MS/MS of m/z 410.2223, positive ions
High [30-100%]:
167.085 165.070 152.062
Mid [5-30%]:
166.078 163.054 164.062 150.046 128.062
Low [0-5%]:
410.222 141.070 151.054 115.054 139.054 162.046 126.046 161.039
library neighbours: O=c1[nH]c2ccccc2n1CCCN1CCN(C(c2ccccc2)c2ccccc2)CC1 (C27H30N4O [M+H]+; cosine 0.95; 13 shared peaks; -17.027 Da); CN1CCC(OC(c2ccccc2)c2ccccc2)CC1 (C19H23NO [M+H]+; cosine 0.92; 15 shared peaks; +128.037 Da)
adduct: [M+H]+
candidate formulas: C17H25F2N9O (0.0 ppm), C27H27N3O (-1.0 ppm), C21H32ClF4N (-2.2 ppm), C17H36N3O4PS (-3.4 ppm), C14H31F4N5O2S (+3.8 ppm); 33 CHNOPSFCl formulas within 5 ppm
formula: C27H27N3O
fragments: 167.085 C13H11+, 166.078 C13H10+, 165.070 C13H9+
smiles: O=C(Cc1c[nH]c2ccccc12)N1CCN(C(c2ccccc2)c2ccccc2)CC1
instrument: Orbitrap ID-X, MSn scans merged into one pseudo-MS2
collision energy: merged NCE 15/20/30/40/60
